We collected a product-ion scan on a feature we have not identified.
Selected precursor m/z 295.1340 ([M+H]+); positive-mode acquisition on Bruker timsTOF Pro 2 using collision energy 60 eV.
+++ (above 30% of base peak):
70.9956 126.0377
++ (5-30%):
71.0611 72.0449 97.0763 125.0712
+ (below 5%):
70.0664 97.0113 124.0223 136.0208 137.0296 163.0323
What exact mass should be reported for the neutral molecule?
294.1263
Elemental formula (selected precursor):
C12H19N6OS+
MS2 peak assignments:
126.0377 C6H8NS+, 72.0449 C3H6NO+, 71.0611 C3H7N2+
m/z 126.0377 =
C6H8NS+
m/z 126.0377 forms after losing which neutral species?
C6H11N5O
Elemental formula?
C12H18N6OS
What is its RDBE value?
7
What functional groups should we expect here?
urea; thiazole
Canonical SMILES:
CCc1nc(Cn2cc(CNC(=O)N(C)C)nn2)cs1
